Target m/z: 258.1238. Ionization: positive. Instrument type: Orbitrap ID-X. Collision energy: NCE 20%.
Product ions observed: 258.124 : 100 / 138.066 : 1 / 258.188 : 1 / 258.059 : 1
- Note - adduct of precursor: [M+H]+
- Determine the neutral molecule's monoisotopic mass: 257.1164
- Which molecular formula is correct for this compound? C14H15N3O2
- Looking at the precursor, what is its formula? C14H16N3O2+
